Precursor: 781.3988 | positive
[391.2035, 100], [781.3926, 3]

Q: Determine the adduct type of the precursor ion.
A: [2M+H]+
Q: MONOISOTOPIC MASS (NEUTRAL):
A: 390.1955
Q: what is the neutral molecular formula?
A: C21H27FN2O4
Q: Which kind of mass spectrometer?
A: Bruker timsTOF Pro 2
Q: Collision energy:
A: 20 eV
Q: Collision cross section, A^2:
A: 272.9
